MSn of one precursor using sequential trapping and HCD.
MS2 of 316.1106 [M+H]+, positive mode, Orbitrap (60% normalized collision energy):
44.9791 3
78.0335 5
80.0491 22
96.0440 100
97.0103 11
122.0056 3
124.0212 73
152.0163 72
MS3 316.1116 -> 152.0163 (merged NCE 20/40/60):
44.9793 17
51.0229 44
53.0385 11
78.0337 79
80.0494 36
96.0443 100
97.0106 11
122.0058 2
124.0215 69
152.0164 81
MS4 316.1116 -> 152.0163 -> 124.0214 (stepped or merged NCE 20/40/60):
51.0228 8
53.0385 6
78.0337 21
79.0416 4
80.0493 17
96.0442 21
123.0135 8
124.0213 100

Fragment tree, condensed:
C16H18N3O2S+ -(C9H12N2O)-> C7H6NOS+ -(CO)-> C6H6NS+
{"formula": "C16H17N3O2S", "smiles": "CNC(=O)Cc1ccc(NC(=O)c2cccnc2SC)cc1"}
